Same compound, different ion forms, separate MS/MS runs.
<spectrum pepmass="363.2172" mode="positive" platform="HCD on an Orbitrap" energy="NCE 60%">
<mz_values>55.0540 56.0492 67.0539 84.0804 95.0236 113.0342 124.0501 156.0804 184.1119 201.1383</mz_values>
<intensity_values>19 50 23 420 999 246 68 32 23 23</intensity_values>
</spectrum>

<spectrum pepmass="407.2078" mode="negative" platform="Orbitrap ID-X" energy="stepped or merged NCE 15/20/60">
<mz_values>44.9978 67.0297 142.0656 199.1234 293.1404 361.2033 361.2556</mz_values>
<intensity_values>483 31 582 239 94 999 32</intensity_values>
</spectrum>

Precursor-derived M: 362.2099 from 363.2172 as [M+H]+; 362.2096 from 407.2078 as [M+HCOO]-.
Q: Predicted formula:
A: C22H26N4O
Q: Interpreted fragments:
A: from the [M+HCOO]- precursor, 361.2033 C22H25N4O-; 293.1404 C17H17N4O-; 199.1234 C13H15N2-; 142.0656 C10H8N-; 67.0297 C3H3N2-
Q: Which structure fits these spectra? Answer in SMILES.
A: O=C(c1ccnn1C1CCCC1)N1CCC(c2c[nH]c3ccccc23)CC1
